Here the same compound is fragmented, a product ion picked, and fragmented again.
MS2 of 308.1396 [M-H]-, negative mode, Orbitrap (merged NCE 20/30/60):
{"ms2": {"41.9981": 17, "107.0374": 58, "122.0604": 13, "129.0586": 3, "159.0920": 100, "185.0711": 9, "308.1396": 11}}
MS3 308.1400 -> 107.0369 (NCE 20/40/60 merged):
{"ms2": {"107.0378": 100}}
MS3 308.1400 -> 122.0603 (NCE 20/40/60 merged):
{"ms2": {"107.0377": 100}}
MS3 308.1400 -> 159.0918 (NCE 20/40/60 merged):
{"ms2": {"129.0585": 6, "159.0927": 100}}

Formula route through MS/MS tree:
C18H18N3O2- -(C12H13N2O)-> C6H5NO-
C18H18N3O2- -(C11H10N2O)-> C7H8NO-
C18H18N3O2- -(C8H7NO2)-> C10H11N2-
{"formula": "C18H19N3O2", "class": "Benzene and substituted derivatives", "smiles": "COc1ccccc1NC(=O)NCCc1c[nH]c2ccccc12"}
